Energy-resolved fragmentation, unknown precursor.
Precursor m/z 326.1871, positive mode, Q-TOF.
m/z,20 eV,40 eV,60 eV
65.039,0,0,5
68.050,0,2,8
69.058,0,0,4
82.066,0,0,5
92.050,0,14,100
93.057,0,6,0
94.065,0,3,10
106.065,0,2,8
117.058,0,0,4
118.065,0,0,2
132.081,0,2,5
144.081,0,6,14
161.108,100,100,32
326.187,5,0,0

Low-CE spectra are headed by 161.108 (C10H13N2+); high-CE spectra are headed by 92.050 (C6H6N+).
1. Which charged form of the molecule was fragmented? [M+H]+
2. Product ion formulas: 161.108 C10H13N2+, 144.081 C10H10N+, 92.050 C6H6N+
3. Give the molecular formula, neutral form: C19H23N3O2
4. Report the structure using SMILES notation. COc1ccc(C)cc1NC(=O)C1CCCN1Cc1ccccn1
